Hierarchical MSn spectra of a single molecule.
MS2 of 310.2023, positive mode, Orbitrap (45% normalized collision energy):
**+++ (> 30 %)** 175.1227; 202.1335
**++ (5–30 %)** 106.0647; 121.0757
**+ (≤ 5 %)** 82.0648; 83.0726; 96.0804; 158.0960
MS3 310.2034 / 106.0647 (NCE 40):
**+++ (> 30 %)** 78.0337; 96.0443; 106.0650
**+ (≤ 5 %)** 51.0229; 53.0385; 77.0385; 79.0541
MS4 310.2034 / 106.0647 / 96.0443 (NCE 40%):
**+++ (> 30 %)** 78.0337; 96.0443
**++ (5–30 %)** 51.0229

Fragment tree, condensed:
C18H24N5+, minus C11H16N4 gives C7H8N+
Ionized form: [M+H]+
Formula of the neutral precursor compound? C18H23N5
Chemical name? N-{5H,6H,7H-CYCLOPENTA[D]PYRIMIDIN-4-YL}-1-[(PYRIDIN-2-YL)METHYL]PIPERIDIN-3-AMINE
Can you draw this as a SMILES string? n1ccccc1CN1CCCC(Nc2ncnc3c2CCC3)C1
